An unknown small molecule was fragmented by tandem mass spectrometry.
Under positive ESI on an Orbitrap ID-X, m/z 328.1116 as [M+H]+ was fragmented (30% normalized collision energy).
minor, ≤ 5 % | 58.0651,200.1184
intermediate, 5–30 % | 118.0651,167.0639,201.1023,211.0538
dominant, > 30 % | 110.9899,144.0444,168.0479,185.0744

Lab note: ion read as [M+H]+, so M = 328.1116 - 1.0073 = 327.1043 Da.
Filtering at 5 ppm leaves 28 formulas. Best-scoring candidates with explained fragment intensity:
C8H19FN7O2PS +0.2 ppm, 100%
C17H17N3O2S +0.5 ppm, 100%
C14H18FN3O3S -3.0 ppm, 100%
Candidate C17H17N3O2S preferred (+0.5 ppm, RDBE 11); candidates such as C14H18FN3O3S achieve the same coverage only with more heteroatom kinds.
The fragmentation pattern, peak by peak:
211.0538 C9H11N2O2S+, loss of C8H7N
185.0744 C8H13N2OS+, loss of C9H5NO
168.0479 C8H10NOS+, loss of C9H8N2O
144.0444 C9H6NO+, loss of C8H12N2OS
110.9899 C5H3OS+, loss of C12H15N3O
Assign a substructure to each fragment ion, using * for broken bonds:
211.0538 *C(=O)NCCCNC(=O)c1cccs1
185.0744 *NCCCNC(=O)c1cccs1
168.0479 *CCCNC(=O)c1cccs1
144.0444 *C(=O)c1cc2ccccc2[nH]1
It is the C17H17N3O2S compound drawn as O=C(NCCCNC(=O)c1cccs1)c1cc2ccccc2[nH]1.
